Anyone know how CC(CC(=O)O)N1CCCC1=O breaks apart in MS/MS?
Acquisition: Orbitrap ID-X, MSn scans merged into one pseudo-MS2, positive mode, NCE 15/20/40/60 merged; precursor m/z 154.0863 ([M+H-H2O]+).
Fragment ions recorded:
MZ           int %        Ion
======================================
41.0385      28           C3H5+
44.0494      4            C2H6N+
69.0333      68           C4H5O+
69.0697      5            C5H9+
84.0806      19           C5H10N+
86.0597      9            C4H8NO+
112.0755     100          C6H10NO+
154.0861     24           C8H12NO2+
